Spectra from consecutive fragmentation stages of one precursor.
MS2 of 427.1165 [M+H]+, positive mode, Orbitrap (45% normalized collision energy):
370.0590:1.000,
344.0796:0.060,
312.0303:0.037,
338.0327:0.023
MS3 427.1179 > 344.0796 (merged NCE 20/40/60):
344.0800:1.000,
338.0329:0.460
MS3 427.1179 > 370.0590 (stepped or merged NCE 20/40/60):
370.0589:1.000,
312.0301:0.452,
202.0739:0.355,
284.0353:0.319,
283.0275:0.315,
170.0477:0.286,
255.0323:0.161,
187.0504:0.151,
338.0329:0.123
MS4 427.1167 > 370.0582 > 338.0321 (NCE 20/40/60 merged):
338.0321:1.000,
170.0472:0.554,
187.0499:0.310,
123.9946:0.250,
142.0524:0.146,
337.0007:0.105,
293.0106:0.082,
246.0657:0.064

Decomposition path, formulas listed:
C21H20ClN4O4+ -(C4H5NO)-> C17H15ClN3O3+
C21H20ClN4O4+ -(C3H7N)-> C18H13ClN3O4+ -(CH4O)-> C17H9ClN3O3+
Neutral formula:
C21H19ClN4O4
Chemical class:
Quinolines and derivatives / Quinoline carboxamides
Molecule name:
Lenvatinib
Top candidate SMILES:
COc1cc2nccc(Oc3ccc(NC(=O)NC4CC4)c(Cl)c3)c2cc1C(N)=O
